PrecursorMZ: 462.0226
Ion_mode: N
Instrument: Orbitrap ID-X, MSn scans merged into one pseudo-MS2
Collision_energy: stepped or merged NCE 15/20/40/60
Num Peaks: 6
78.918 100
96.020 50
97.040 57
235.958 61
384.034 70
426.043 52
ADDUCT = [M+Cl]-
FORMULA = C20H18BrN3O3
FRAGMENTS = 384.034 C18H15BrN3O2-; 97.040 C4H5N2O-; 78.918 Br-
RDBE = 13
SMILES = Cc1cc(NC(=O)C(Cc2ccccc2)NC(=O)c2cccc(Br)c2)no1
